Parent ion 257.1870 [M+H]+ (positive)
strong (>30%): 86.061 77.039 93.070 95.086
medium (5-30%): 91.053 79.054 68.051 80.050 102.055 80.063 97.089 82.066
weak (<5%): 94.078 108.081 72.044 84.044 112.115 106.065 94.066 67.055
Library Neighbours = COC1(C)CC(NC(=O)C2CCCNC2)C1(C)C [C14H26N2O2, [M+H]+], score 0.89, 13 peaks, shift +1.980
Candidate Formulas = C13H24N2O3 (+4.0 ppm), C11H21FN6 (-5.7 ppm), C13H24F4 (-6.6 ppm)
Formula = C13H24N2O3
Fragments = 95.086 C7H11+; 93.070 C7H9+; 86.061 C4H8NO+
Rdbe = 3
Smiles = COC1(C)CC(NC(=O)C2CNCCO2)C1(C)C
Instrument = Bruker timsTOF Pro 2
Collision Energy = 60 eV
